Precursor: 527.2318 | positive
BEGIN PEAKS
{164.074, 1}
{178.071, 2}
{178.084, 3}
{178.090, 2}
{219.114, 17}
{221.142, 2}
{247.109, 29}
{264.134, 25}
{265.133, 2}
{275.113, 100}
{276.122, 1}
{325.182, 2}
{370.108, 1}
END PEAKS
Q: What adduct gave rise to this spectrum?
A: [2M+Na]+
Q: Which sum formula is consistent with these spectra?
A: C11H16N4O3
Q: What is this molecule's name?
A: 3-(2-methoxyethyl)-1-(3-methyl-1H-pyrazole-5-carbonyl)imidazolidin-4-one
Q: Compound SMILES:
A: COCCN1CN(C(=O)c2cc(C)n[nH]2)CC1=O
Q: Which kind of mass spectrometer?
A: Bruker timsTOF Pro 2
Q: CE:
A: 20/40/60 eV combined
Q: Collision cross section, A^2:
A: 273.9
